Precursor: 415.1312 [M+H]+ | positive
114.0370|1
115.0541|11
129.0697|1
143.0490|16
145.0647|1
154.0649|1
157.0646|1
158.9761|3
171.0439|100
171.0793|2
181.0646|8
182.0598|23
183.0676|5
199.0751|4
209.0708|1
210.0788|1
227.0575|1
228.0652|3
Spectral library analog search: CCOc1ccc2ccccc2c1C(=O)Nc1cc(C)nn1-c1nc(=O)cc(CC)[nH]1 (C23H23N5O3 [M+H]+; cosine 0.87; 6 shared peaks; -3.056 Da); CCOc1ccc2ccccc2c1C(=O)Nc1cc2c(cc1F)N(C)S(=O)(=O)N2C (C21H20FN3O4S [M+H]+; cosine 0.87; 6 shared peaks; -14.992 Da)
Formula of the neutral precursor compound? C21H22N2O5S
Lost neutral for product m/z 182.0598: C9H15NO4S
To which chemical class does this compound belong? Amino acids, peptides, and analogues
Structure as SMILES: CCOc1ccc2ccccc2c1C(=O)NC1C(=O)N2C1SC(C)(C)C2C(=O)O
Best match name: nafcillin
MS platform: Orbitrap ID-X
Which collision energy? NCE 60
